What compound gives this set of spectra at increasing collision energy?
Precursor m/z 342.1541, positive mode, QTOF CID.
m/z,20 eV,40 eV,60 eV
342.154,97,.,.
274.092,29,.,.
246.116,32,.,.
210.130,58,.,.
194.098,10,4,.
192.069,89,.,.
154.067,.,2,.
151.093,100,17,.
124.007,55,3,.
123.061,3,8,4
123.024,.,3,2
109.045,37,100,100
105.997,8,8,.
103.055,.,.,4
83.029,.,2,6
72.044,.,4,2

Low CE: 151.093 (C10H12F+) most intense. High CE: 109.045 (C7H6F+) most intense.
1. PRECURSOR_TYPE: [M+H]+
2. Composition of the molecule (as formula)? C17H24FNO3S
3. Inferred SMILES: CC(C)(CNC(=O)CS(=O)(=O)C1CCCC1)c1ccc(F)cc1
